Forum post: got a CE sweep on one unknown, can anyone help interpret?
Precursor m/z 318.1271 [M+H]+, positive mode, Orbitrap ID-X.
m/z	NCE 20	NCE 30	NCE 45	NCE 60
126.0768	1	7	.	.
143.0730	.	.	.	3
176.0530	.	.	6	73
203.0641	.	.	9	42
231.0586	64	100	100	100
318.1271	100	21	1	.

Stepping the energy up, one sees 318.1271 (C16H20N3O2S+) lose its lead to 231.0586 (C12H11N2OS+).
Q: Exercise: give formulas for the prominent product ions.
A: 231.0586 C12H11N2OS+, 203.0641 C11H11N2S+
Q: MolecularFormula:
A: C16H19N3O2S
Q: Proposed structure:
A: n1c(N)c(C(=O)N2CCOCC2)cc2c3c(sc12)CCCC3
